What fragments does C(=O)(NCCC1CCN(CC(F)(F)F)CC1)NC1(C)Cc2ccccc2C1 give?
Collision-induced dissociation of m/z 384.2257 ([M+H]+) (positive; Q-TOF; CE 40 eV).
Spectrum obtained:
**+++ (>30%)** 194.1162 [C9H15F3N+]
**++ (5-30%)** 131.0867	237.1219 [C10H16F3N2O+]
**+ (<5%)** 112.0376 [C3H5F3N+]
CCS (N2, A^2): 181.6
